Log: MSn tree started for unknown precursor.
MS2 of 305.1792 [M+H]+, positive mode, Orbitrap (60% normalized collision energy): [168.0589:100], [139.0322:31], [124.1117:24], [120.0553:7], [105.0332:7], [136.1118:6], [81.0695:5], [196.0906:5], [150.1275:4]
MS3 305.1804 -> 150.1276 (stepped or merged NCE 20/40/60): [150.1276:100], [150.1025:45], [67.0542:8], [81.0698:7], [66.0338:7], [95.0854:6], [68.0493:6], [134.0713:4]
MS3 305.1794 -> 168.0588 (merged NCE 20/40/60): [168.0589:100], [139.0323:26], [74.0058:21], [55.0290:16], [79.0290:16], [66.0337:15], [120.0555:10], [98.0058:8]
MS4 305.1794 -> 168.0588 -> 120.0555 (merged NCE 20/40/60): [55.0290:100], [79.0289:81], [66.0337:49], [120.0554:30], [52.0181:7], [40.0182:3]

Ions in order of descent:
C16H25N4S+ -(C6H9N3S)-> C10H16N+
C16H25N4S+ -(C9H15N)-> C7H10N3S+ -(CH4S)-> C6H6N3+
FORMULA	C16H24N4S
SMILES	C1(N2CC3CCCC3C2)CN(c2cc(C)nc(SC)n2)C1
